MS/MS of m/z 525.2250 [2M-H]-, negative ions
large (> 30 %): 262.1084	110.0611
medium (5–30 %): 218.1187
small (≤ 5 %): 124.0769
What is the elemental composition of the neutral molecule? C14H17NO4
Precursor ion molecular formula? C28H33N2O8-
Major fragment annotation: 262.1084 C14H16NO4-; 218.1187 C13H16NO2-; 110.0611 C6H8NO-
Note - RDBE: 7
Structural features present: carboxylic acid; amide; furan
Connectivity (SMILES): C(NC(=O)CC1C=CCC1)c1cc(C(=O)O)c(C)o1
Common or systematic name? 5-{[2-(cyclopent-2-en-1-yl)acetamido]methyl}-2-methylfuran-3-carboxylic acid
Instrument: Bruker timsTOF Pro 2
Collision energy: 40 eV
Collision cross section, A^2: 229.0
